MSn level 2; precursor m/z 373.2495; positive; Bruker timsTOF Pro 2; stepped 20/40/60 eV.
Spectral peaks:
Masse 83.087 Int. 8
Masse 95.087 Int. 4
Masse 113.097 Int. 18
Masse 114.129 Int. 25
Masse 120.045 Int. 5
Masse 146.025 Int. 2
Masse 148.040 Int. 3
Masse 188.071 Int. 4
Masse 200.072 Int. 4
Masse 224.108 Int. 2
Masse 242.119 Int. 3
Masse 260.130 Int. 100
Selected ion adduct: [M+H]+
Molecular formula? C22H32N2O3
Give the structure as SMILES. CC(C)C1CCOC1C(=O)Nc1ccccc1C(=O)N(C)C1CCCCC1
